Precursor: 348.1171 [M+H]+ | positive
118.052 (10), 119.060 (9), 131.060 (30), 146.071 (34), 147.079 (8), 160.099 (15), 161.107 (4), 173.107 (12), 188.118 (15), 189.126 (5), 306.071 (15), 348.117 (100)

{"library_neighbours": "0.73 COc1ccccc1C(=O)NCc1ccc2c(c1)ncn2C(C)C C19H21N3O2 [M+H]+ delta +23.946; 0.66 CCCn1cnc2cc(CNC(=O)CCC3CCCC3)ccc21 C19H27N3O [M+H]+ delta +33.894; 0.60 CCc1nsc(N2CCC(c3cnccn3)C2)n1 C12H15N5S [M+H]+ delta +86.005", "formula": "C17H18FN3O2S", "precursor_ion": "C17H19FN3O2S+", "fragments": "306.071 C14H13FN3O2S+, 188.118 C11H14N3+, 173.107 C11H13N2+, 160.099 C10H12N2+, 146.071 C8H8N3+, 131.060 C8H7N2+, 119.060 C7H7N2+, 118.052 C7H6N2+", "neutral_losses": "C3H6 (propene) to 306.071", "smiles": "CCCn1cnc2cc(CNS(=O)(=O)c3ccc(F)cc3)ccc21", "name": "4-FLUORO-N-[(1-PROPYL-1H-1,3-BENZODIAZOL-5-YL)METHYL]BENZENE-1-SULFONAMIDE", "instrument": "Orbitrap ID-X", "collision_energy": "NCE 20/45/60 merged"}
